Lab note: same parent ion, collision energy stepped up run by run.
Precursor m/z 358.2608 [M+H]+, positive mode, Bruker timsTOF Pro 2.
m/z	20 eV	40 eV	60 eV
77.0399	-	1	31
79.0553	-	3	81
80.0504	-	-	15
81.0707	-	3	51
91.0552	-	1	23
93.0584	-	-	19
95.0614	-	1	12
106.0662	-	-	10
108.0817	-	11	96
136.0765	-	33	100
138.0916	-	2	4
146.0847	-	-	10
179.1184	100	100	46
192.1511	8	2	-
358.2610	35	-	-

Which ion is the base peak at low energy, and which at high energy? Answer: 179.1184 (C10H15N2O+) and 136.0765 (C8H10NO+), respectively.
- Empirical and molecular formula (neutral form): C20H31N5O
- Compound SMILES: CN(Cc1noc2c1CCCC2)CC1CCCN(C)C1c1ccnn1C
